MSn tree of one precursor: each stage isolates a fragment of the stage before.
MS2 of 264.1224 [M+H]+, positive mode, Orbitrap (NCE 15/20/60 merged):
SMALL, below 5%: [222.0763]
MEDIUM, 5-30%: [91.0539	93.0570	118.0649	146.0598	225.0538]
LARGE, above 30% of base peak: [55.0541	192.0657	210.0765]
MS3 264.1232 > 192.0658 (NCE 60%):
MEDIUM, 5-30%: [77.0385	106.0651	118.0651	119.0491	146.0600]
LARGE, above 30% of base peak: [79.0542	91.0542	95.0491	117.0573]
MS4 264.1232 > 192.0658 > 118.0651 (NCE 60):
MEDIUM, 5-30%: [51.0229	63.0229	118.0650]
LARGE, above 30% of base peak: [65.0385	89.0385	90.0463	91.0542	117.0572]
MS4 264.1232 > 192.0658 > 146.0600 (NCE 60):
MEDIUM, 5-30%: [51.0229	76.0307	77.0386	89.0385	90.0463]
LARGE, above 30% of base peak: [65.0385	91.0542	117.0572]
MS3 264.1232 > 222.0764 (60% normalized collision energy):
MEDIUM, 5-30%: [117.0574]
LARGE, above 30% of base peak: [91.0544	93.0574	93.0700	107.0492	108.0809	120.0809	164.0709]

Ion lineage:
C14H18NO4+ -(C4H8O)-> C10H10NO3+ -(C2H2O3)-> C8H8N+
C14H18NO4+ -(C4H8O)-> C10H10NO3+ -(CH2O2)-> C9H8NO+
C14H18NO4+ -(C3H6)-> C11H12NO4+
MolecularFormula: C14H17NO4
Tentative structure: Cc1ccc(C(=O)O)cc1NC(=O)COCC1CC1
Assigned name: 3-[2-(cyclopropylmethoxy)acetamido]-4-methylbenzoic acid
